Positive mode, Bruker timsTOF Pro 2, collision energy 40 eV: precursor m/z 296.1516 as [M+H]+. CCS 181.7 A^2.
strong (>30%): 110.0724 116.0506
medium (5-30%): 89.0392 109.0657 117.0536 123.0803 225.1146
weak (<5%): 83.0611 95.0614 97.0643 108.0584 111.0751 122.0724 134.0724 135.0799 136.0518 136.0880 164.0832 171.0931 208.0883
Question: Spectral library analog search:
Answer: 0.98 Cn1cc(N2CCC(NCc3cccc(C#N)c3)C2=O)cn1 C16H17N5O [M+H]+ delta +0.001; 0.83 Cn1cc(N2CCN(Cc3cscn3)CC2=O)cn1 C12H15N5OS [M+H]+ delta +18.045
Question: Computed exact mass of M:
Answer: 295.1433
Question: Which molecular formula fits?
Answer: C16H17N5O
Question: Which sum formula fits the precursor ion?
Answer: C16H18N5O+
Question: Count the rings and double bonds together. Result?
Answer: 11
Question: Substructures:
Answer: lactam; secondary amine; nitrile; benzene ring; pyrazole
Question: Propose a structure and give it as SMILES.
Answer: Cn1cc(N2CCC(NCc3ccc(C#N)cc3)C2=O)cn1
